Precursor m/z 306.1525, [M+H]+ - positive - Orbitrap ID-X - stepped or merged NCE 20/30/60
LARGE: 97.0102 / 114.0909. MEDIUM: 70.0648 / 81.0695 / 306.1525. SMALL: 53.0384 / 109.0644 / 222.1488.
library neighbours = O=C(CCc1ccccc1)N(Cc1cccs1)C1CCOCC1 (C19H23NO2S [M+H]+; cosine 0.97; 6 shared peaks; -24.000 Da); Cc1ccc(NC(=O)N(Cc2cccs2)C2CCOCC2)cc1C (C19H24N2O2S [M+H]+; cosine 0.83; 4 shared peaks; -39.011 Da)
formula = C17H23NO2S
fragments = 114.0909 C6H12NO+, 97.0102 C5H5S+, 81.0695 C6H9+
smiles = O=C(C1CC=CCC1)N(Cc1cccs1)C1CCOCC1
